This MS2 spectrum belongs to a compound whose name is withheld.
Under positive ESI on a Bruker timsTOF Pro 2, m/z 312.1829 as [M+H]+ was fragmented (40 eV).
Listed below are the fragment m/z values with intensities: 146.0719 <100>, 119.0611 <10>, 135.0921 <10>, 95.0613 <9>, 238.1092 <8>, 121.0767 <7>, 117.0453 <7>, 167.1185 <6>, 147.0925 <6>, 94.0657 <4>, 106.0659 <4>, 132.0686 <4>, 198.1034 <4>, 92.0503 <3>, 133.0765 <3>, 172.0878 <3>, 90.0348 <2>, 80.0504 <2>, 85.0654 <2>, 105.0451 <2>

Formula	C17H21N5O
Smiles	COCC1CN(c2nccc(C)c2C#N)CC1c1cnn(C)c1
